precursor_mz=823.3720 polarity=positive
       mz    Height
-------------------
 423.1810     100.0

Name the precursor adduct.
[2M+Na]+
Neutral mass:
400.1911
Top-ranked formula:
C21H25FN4O3
Instrument:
Bruker timsTOF Pro 2
Collision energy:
stepped 20/40/60 eV
CCS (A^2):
267.9
